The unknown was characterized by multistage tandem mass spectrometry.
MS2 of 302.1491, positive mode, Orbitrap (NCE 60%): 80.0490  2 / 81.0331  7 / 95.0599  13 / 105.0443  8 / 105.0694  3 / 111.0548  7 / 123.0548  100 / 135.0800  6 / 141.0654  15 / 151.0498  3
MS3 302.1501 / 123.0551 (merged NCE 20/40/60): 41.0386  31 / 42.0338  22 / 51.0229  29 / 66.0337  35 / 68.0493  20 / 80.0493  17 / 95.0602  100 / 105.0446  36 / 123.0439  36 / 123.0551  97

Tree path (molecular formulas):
C16H20N3O3+, minus C10H13NO2 gives C6H7N2O+
Question: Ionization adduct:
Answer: [M+H]+
Question: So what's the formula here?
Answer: C16H19N3O3
Question: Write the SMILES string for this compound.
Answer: COc1ccc(CCNC(=O)Cn2nc(C)ccc2=O)cc1
